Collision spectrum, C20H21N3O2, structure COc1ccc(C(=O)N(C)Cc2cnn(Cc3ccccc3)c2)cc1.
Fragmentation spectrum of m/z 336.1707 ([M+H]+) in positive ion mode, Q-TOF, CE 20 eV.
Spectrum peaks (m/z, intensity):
strong (>30%): 336.171 171.092 135.045 91.054
medium (5-30%): 256.134 81.045
weak (<5%): 225.092 166.087
